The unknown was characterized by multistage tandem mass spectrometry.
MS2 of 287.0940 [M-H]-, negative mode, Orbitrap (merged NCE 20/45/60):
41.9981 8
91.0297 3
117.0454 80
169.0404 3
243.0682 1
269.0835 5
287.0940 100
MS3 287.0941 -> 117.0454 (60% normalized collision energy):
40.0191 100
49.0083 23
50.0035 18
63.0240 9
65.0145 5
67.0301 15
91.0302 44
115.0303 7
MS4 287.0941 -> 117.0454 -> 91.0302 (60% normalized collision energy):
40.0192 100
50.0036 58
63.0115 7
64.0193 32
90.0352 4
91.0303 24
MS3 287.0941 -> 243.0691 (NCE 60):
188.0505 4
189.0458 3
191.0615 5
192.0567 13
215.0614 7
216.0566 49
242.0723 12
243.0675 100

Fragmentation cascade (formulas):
C17H11N4O- -(C10H6N2O)-> C7H5N2- -(C2H2)-> C5H3N2-
FORMULA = C17H12N4O
SMILES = O=C(Nc1cnc2ccccc2c1)c1ccc2nccn2c1
NAME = N-(quinolin-3-yl)imidazo[1,2-a]pyridine-6-carboxamide
